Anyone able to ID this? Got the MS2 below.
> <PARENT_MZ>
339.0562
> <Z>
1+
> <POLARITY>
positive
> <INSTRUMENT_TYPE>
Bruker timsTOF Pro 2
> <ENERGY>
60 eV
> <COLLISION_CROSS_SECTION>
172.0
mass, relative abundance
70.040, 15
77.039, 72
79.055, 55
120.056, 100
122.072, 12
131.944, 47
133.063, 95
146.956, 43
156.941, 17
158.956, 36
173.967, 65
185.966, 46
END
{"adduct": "[M+H]+", "fragments": "185.966 C5H5BrN3+, 173.967 C4H5BrN3+, 120.056 C6H6N3+, 79.055 C6H7+, 77.039 C6H5+", "formula": "C12H15BrN6O", "rdbe": "8", "smiles": "OC1CC(c2nnc[nH]2)CC1CNc1ncncc1Br"}
